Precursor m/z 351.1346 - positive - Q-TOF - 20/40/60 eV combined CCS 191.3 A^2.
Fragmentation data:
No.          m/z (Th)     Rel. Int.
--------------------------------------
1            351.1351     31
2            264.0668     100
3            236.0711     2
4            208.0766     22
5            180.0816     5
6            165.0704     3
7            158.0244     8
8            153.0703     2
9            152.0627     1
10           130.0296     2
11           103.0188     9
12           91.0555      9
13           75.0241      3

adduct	[M+H]+
neutral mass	350.1267
precursor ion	C20H19N2O4+
fragments	264.0668 C16H10NO3+; 208.0766 C14H10NO+; 180.0816 C13H10N+; 158.0244 C9H4NO2+; 103.0188 C7H3O+; 91.0555 C7H7+
formula	C20H18N2O4
groups	amide; imide; benzene ring; morpholine
smiles	O=C(c1ccc2c(c1)C(=O)N(Cc1ccccc1)C2=O)N1CCOCC1
